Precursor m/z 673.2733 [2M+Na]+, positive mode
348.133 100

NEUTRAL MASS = 325.1426
FORMULA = C18H19N3O3
FRAGMENTS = 348.133 C18H19N3NaO3+
INSTRUMENT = Bruker timsTOF Pro 2
COLLISION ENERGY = 20 eV
CCS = 240.7
